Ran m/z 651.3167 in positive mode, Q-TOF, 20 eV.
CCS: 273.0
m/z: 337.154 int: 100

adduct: [2M+Na]+
formula: C18H22N2O3
